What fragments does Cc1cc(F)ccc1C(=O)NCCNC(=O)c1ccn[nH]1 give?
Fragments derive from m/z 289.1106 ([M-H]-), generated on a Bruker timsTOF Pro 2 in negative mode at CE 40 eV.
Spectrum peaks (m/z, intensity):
67.0281:20 67.0313:13 92.0258:18[C4H2N3-] 106.0418:26 109.0456:51[C7H6F-] 110.0360:100[C4H4N3O-] 121.0285:3 136.0514:42[C6H6N3O-] 152.0511:26 195.0940:3[C10H12FN2O-]
Collision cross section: 167.3
